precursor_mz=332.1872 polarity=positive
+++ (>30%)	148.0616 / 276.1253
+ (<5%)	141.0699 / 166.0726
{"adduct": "[M+H]+", "neutral_mass": "331.1797", "candidate_formulas": "C20H21N5 (+0.7 ppm), C16H26FNO5 (+1.3 ppm), C13H27F2NO6 (-2.2 ppm), C11H27ClFN5O3 (+3.9 ppm), C19H25NO4 (+4.7 ppm); 14 CHNOPSFCl formulas within 5 ppm", "formula": "C20H21N5", "fragments": "276.1253 C16H14N5+, 148.0616 C6H6N5+", "smiles": "CC(C)(C)n1nc(Cc2cccc3ccccc23)c2c(N)ncnc21", "instrument": "Orbitrap ID-X", "collision_energy": "NCE 45"}
